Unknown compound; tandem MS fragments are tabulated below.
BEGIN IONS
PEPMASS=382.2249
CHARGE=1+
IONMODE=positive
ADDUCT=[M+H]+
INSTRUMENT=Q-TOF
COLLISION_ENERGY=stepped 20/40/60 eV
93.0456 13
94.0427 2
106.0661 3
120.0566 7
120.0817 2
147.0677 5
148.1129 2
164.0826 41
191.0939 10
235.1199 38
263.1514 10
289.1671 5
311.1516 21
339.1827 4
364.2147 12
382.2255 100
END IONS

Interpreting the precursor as [M+H]+ gives M = 382.2249 - 1.0073, i.e. 381.2176 Da.
At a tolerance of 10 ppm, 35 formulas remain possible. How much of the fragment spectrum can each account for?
C18H28FN5O3 0.0 ppm, 88%
C21H27N5O2 +3.0 ppm, 99%
C16H28ClN9 +5.3 ppm, 93%
C18H31N5O2S -5.8 ppm, 77%
C16H27F4N5O +6.4 ppm, 63%
C16H28ClN9 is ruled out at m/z 364.2147, a fragment that C21H27N5O2 explains as C21H26N5O+.
Chosen: C21H27N5O2. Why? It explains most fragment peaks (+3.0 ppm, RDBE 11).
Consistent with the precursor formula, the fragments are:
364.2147 C21H26N5O+, loss of water (H2O)
311.1516 C17H19N4O2+, loss of C4H9N
289.1671 C15H21N4O2+, loss of C6H7N
263.1514 C13H19N4O2+, loss of C8H9N
235.1199 C11H15N4O2+, loss of C10H13N
191.0939 C9H11N4O+, loss of C12H17NO
164.0826 C8H10N3O+, loss of C13H18N2O
147.0677 C7H7N4+, loss of C14H21NO2
120.0566 C6H6N3+, loss of C15H22N2O2
Answer: C21H27N5O2, CCC1CN(c2ccccc2)CCN1C(=O)c1ccnc(N2CCOCC2)n1
Can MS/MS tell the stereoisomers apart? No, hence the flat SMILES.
